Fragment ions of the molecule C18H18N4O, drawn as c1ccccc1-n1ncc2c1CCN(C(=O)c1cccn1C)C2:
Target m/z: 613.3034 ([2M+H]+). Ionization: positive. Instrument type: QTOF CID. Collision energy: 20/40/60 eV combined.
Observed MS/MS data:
108.0454:5[C6H6NO+] 183.0945:8 190.0947:3 226.0984:5[C13H12N3O+] 307.1555:100[C18H19N4O+]
